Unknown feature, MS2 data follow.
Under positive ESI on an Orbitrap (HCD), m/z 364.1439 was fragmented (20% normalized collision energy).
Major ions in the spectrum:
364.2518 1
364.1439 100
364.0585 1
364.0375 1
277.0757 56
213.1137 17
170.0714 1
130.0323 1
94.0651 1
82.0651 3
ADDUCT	[M+H]+
NEUTRAL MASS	363.1365
PRECURSOR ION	C16H22N5O3S+
FRAGMENTS	277.0757 C12H13N4O2S+, 213.1137 C12H13N4+
NEUTRAL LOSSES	C4H9NO (morpholine) to 277.0757
FORMULA	C16H21N5O3S
RDBE	9
GROUPS	nitrile, sulfonamide, pyridine, morpholine, pyrrolidine
SMILES	N#Cc1ccc(N2CC3CCN(S(=O)(=O)N4CCOCC4)C3C2)nc1
